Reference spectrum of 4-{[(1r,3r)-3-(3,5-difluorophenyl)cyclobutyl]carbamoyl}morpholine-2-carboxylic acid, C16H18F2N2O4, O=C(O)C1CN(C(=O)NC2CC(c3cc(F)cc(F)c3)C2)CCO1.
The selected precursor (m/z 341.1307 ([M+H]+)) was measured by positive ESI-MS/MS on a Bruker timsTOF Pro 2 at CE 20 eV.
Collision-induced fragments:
**ABUNDANT, > 30 %** 132.066 [C5H10NO3+] 86.061 [C4H8NO+]
**LESS ABUNDANT, 5–30 %** 341.131 [C16H19F2N2O4+] 295.126 [C15H17F2N2O2+]
**LOW ABUNDANCE, ≤ 5 %** 167.068 [C10H9F2+] 130.050 [C5H8NO3+]
